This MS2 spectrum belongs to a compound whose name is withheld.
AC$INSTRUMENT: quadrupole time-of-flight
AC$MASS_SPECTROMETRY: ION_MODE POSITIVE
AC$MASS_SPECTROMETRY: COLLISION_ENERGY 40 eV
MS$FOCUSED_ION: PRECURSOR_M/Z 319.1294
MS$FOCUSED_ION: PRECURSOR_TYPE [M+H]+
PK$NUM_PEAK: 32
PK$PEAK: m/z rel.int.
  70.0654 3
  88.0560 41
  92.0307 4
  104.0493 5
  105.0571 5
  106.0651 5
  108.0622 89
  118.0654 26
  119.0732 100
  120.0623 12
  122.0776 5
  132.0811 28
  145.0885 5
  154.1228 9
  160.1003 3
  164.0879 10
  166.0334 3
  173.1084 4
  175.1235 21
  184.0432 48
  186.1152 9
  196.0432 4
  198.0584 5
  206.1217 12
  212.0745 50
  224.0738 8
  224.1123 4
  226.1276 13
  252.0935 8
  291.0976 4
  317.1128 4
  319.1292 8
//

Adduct [M+H]+ -> M = 319.1294 - 1.0073 = 318.1221 Da
With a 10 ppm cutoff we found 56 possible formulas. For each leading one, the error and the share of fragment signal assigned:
C7H20F2N8S2 +0.3 ppm, 72%
C12H14F4N6 +1.6 ppm, 93%
C14H20F2N2O2S +2.4 ppm, 98%
C17H19FN2OS +6.0 ppm, 69%
C14H15FN6O2 -6.1 ppm, 68%
The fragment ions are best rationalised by C14H20F2N2O2S (delta +2.4 ppm, RDBE 5).
Fragment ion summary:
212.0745 C10H14NO2S+, loss of C4H7F2N
184.0432 C8H10NO2S+, loss of C6H11F2N
119.0732 C8H9N+, loss of C6H12F2NO2S
108.0622 C4H8F2N+, loss of C10H13NO2S
88.0560 C4H7FN+, loss of C10H14FNO2S
Product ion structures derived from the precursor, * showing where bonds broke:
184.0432 *N(*)c1ccc(S(=O)(=O)CC)cc1
The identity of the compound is CCS(=O)(=O)c1ccc(N2CCN(CC(F)F)CC2)cc1, formula C14H20F2N2O2S.
